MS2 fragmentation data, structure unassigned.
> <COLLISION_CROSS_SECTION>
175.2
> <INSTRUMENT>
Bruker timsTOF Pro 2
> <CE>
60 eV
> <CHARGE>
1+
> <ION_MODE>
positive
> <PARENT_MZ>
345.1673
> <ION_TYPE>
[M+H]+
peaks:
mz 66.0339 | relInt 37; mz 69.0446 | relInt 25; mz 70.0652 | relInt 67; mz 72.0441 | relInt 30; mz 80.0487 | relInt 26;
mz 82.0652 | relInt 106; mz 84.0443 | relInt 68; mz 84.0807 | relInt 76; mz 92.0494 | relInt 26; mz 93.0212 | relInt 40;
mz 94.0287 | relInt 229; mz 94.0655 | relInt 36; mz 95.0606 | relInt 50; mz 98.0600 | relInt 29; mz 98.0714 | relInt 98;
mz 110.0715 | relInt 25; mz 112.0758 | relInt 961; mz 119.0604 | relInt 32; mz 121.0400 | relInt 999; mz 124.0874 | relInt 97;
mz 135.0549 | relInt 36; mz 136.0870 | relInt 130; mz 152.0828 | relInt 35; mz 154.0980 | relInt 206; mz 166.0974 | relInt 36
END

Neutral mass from [M+H]+: 345.1673 - 1.0073 = 344.1600 Da.
Elemental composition C16H20N6O3 (+1.0 ppm, RDBE 10), picked from 58 formulas within 10 ppm.
Subformula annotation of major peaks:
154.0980 C7H12N3O+, loss of C9H9N3O2
136.0870 C7H10N3+, loss of C9H11N3O3
121.0400 C6H5N2O+, loss of C10H16N4O2
112.0758 C6H10NO+, loss of C10H11N5O2
82.0652 C5H8N+, loss of C11H13N5O3
Rough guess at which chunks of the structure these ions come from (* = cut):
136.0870 *CC(*)Cn1nc(C)nc1C
112.0758 *CC1CN(C*)CCO1
ID: Cc1nc(C)n(CC2CN(Cc3nc(-c4ccoc4)no3)CCO2)n1  FORMULA: C16H20N6O3
